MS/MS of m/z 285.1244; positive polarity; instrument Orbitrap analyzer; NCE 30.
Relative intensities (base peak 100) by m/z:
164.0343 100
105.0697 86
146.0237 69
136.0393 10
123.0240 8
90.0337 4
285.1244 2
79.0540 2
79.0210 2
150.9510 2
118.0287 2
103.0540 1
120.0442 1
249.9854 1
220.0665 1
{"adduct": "[M+H]+", "candidate_formulas": "C9H16N8OS (+1.2 ppm), C15H21ClO3 (-2.8 ppm), C16H16N2O3 (+3.6 ppm), C14H18F2N2S (+4.4 ppm); 14 CHNOPSFCl formulas within 5 ppm", "formula": "C16H16N2O3", "smiles": "O=C(NO)c1cccc(C(=O)NCCc2ccccc2)c1"}
